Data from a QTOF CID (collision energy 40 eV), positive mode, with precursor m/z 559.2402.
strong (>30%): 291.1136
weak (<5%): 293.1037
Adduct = [2M+Na]+
Neutral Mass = 268.1245
Formula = C13H20N2O2S
Fragments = 291.1136 C13H20N2NaO2S+
